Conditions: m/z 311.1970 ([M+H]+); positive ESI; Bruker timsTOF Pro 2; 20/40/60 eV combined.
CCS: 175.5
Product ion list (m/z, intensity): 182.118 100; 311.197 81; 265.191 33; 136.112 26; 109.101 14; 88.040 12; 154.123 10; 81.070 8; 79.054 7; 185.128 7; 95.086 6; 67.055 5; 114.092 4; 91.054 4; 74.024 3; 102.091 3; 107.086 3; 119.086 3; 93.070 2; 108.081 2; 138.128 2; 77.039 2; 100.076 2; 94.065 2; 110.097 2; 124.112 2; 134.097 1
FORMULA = C16H26N2O4
SMILES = CC1CN(C(=O)CN2C(C(=O)O)CC3CCCCC32)CCO1
NAME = 1-[2-(2-methylmorpholin-4-yl)-2-oxoethyl]-octahydro-1H-indole-2-carboxylic acid
